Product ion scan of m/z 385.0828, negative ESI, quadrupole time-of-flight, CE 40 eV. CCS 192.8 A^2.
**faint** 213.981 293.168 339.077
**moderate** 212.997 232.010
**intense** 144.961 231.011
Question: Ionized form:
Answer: [M+HCOO]-
Question: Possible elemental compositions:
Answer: C15H18Cl2N4O (-3.4 ppm), C18H19ClF2S (-5.3 ppm), C15H17ClN2O5 (+5.9 ppm), C16H18ClFN2OS (+9.9 ppm); 101 CHNOPSFCl formulas within 10 ppm
Question: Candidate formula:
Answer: C15H18Cl2N4O
Question: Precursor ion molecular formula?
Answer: C16H19Cl2N4O3-
Question: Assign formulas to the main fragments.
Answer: 339.077 C15H17Cl2N4O-; 231.011 C9H9Cl2N2O-; 144.961 C6H3Cl2-
Question: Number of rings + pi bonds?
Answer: 8
Question: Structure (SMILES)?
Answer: CC(NC(=O)NCCc1ccnn1C)c1ccc(Cl)c(Cl)c1
